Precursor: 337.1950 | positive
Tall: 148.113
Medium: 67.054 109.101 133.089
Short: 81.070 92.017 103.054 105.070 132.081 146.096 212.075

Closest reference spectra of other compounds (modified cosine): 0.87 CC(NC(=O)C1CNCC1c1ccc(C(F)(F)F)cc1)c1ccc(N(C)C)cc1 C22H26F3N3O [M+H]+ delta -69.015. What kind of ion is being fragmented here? [M+H]+. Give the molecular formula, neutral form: C18H28N2O2S. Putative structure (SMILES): CC(NC1CCC12CCCC2)c1ccc(S(=O)(=O)N(C)C)cc1. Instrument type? Bruker timsTOF Pro 2. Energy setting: 40 eV. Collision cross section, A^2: 190.5.
